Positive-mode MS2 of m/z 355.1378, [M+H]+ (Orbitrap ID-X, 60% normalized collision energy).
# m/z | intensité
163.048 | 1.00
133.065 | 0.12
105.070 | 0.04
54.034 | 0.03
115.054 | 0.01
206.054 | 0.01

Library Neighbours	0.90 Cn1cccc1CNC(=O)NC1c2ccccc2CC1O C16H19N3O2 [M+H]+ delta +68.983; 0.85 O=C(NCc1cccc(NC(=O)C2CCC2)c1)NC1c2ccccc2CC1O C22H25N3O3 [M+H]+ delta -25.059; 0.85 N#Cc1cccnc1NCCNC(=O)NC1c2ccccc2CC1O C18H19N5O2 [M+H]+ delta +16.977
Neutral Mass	354.1304
Formula	C16H17F3N4O2
Fragments	163.048 C6H6F3N2+; 133.065 C9H9O+; 105.070 C8H9+; 54.034 C3H4N+
Smiles	O=C(NCc1nccn1CC(F)(F)F)NC1c2ccccc2CC1O
